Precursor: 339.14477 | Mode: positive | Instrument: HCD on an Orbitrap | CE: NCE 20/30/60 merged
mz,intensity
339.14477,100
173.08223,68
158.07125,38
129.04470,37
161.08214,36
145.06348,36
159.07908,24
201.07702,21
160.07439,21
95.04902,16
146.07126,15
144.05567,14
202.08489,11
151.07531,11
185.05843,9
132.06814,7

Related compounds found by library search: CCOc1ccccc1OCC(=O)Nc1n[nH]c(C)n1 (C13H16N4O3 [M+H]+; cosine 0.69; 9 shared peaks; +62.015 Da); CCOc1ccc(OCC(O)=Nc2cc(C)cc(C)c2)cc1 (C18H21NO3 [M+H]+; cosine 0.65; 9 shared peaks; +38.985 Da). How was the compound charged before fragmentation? [M+H]+. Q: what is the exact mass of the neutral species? 338.1379. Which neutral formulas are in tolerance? C18H18N4O3 (-1.2 ppm), C11H23F4N2O3P (-2.2 ppm), C11H18N10OS (-3.2 ppm), C11H15FN10O2 (+3.4 ppm), C15H19FN4O4 (-4.6 ppm); 28 CHNOPSFCl formulas within 5 ppm. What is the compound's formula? C18H18N4O3. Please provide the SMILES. O=C(COc1ccccc1OCC)NN=C1N=C(N)c2ccccc21.
